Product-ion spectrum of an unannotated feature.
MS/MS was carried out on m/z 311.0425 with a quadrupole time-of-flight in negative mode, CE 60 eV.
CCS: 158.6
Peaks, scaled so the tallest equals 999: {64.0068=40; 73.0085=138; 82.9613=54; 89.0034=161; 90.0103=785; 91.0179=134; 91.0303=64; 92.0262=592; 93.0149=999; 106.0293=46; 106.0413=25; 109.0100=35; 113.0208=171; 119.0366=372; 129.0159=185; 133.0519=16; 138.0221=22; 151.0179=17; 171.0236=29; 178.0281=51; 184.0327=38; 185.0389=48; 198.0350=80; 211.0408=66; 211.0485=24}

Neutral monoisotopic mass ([M-H]-): 311.0425 + 1.0073 = 312.0498 Da
Formula: C12H10F2N4O2S, +1.7 ppm, RDBE 9 (one of 79 candidates at 10 ppm).
Taking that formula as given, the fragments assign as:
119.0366 C5H3N4-, loss of C7H6F2O2S
113.0208 C6H3F2-, loss of C6H6N4O2S
93.0149 C6H2F-, loss of C6H7FN4O2S
91.0303 C5H3N2-, loss of C7H6F2N2O2S
90.0103 C4N3-, loss of C8H9F2NO2S
73.0085 C6H-, loss of C6H8F2N4O2S
Suggested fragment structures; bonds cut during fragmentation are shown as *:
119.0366 *Cn1ncc(C#N)c1N*
113.0208 *c1c(F)cccc1F
91.0303 *c1cnn(CC)c1*
90.0103 *c1c(C#N)cnn1*
Compound: CCn1ncc(C#N)c1NS(=O)(=O)c1c(F)cccc1F; Formula: C12H10F2N4O2S
